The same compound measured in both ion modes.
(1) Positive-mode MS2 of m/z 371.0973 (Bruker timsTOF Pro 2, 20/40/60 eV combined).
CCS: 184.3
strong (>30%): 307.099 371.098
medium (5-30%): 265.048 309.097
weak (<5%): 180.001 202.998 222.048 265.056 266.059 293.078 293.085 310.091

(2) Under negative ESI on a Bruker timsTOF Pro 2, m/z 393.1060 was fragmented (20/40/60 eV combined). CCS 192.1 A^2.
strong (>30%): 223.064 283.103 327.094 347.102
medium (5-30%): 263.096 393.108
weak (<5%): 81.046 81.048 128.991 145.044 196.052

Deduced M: 348.1081 from 371.0973 as [M+Na]+, 348.1078 from 393.1060 as [M+HCOO]-.
Formula	C15H22ClFN2O2S
Fragments	from the [M+Na]+ precursor, 307.099 C14H18ClFN2NaO+
Smiles	c1(C(NC(=O)NCC(C)S(C)=O)C(C)C)ccc(Cl)cc1F
